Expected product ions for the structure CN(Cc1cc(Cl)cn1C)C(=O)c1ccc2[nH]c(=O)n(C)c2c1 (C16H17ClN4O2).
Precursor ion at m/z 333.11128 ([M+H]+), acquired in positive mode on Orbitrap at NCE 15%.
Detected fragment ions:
128.02600 999 [C6H7ClN+] / 161.07091 159 / 175.05025 744 [C9H7N2O2+]
